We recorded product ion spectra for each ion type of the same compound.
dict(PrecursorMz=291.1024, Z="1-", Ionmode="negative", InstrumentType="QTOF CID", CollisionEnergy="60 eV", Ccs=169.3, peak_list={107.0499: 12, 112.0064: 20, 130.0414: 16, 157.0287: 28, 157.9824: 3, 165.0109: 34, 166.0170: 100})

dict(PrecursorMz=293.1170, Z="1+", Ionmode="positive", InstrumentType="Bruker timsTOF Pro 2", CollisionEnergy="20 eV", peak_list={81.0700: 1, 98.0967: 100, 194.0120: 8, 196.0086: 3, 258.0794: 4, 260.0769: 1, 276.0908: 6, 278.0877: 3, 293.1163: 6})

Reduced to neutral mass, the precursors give 292.1097 from 291.1024 as [M-H]-, 292.1097 from 293.1170 as [M+H]+.
1. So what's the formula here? C14H17ClN4O
2. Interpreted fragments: from the [M-H]- precursor, 166.0170 C7H5ClN3-; 130.0414 C7H4N3-; 107.0499 C7H7O-
3. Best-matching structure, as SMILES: NC1(C(=O)Nc2n[nH]c3c(Cl)cccc23)CCCCC1
